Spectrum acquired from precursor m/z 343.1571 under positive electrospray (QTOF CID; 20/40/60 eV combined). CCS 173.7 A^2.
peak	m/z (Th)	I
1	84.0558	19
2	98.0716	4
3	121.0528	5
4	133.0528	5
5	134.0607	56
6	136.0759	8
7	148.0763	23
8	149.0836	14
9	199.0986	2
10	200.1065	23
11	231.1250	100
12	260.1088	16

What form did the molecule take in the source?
[M+H]+
Determine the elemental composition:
C18H19FN4O2
SMILES:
COc1ccc(COc2cccc(F)c2)cc1NCc1ncnn1C
